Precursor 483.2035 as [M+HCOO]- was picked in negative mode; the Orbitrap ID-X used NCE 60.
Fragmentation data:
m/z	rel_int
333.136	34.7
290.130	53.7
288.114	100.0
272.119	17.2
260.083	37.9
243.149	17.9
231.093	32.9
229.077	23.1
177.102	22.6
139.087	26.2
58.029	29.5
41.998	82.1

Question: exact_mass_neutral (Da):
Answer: 438.2067
Question: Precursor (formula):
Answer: C25H28FN4O5-
Question: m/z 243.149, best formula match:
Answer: C15H19N2O-
Question: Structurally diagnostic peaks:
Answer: 41.998 = cyanate
Question: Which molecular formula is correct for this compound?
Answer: C24H27FN4O3
Question: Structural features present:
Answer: amide; imide; tertiary amine; urea; benzene ring; piperidine; aryl fluoride
Question: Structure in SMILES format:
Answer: O=C(CN1CCC2(CC1)NC(=O)N(Cc1ccc(F)cc1)C2=O)NCCc1ccccc1
